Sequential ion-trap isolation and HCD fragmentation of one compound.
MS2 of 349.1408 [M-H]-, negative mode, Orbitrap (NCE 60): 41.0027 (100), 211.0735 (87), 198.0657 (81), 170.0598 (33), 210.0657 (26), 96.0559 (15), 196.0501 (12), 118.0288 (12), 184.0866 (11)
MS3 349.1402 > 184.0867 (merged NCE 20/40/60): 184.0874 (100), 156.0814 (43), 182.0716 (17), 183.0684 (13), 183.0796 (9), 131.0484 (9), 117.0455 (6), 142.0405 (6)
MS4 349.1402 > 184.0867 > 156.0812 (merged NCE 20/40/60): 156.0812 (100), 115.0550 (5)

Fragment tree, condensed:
C18H17N6O2- -(C7H7N3O2)-> C11H10N3- -(N2)-> C11H10N-
formula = C18H18N6O2
smiles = Cn1cc(NC(=O)CCc2c(C)nc3c4ccccc4[nH]n3c2=O)cn1
name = EiM08-38283
